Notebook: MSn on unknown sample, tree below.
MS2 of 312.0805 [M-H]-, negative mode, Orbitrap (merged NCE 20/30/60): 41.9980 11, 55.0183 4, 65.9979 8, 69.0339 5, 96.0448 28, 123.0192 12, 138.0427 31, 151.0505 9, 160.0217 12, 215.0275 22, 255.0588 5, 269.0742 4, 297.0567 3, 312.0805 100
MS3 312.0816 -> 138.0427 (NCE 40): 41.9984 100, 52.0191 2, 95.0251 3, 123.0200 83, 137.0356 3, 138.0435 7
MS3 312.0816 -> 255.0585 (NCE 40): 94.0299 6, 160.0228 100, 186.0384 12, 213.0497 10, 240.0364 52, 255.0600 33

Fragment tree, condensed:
C16H14N3O2S- -(C10H8NS)-> C6H6N2O2-
C16H14N3O2S- -(C2H3NO)-> C14H11N2OS-
Formula	C16H15N3O2S
Smiles	Cc1noc(C)c1C(=O)NCc1ccnc(-c2cccs2)c1
